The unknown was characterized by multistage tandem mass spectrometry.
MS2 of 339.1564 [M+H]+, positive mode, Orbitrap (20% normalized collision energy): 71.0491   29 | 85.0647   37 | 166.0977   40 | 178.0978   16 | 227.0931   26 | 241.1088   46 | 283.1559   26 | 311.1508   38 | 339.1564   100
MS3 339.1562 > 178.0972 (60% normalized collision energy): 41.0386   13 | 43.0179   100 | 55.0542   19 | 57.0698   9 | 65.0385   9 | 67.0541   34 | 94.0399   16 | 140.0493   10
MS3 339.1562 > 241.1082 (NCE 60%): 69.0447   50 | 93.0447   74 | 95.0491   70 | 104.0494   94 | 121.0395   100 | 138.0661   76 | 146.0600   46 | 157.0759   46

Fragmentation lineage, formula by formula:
C17H19N6O2+ -(C8H7N3O)-> C9H12N3O+
FORMULA: C17H18N6O2
SMILES: O=C(Nc1cnn(CC2CCCO2)c1)c1cn(-c2ccccc2)nn1
